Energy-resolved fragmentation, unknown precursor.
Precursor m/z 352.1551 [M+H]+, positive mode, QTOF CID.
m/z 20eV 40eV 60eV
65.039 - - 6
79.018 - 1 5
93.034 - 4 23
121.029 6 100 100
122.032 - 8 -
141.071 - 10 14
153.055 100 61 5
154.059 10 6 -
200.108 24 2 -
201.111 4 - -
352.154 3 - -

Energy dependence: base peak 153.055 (C8H9O3+) at low CE -> 121.029 (C7H5O2+) at high CE.
Suggest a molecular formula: C21H21NO4
Give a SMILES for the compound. COC(=O)c1cc(CN(C)C(=O)Cc2ccc3ccccc3c2)oc1C
